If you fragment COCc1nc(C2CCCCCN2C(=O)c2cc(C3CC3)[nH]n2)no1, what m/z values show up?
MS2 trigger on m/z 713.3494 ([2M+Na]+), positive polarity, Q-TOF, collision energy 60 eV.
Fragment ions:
**over 30%** 98.097 [C6H12N+] / 135.056 [C7H7N2O+] / 232.145 [C13H18N3O+] / 368.169 [C17H23N5NaO3+]
**5 to 30%** 254.126 [C13H17N3NaO+]
